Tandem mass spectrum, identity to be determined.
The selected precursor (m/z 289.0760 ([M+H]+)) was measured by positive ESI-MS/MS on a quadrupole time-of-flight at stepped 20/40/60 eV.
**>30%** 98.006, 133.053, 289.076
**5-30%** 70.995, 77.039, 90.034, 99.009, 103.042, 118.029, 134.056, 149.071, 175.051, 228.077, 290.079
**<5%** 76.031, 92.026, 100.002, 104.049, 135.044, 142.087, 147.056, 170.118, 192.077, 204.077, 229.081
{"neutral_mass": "288.0681", "precursor_ion": "C13H13N4O2S+", "fragments": "192.077 C9H10N3O2+; 175.051 C9H7N2O2+; 149.071 C8H9N2O+; 98.006 C4H4NS+; 77.039 C6H5+", "diagnostic_ions": "77.039 = phenyl", "formula": "C13H12N4O2S", "rdbe": "10", "groups": "methoxy; benzene ring; thiazole", "smiles": "COc1ccc(-c2nnc(NCc3cscn3)o2)cc1"}
